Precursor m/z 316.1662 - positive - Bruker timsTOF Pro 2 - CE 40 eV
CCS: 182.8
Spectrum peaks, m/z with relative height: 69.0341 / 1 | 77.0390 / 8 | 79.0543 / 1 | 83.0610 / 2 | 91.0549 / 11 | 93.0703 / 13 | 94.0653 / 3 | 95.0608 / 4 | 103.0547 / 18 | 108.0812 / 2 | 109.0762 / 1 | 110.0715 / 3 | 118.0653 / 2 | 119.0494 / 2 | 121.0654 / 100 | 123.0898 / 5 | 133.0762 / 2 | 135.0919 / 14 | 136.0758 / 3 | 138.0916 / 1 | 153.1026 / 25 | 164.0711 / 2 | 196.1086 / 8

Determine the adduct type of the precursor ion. [M+H]+
Give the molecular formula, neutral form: C17H21N3O3
Elucidated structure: Cn1cc(C2OCCC2C(=O)NC2CCCc3occc32)cn1
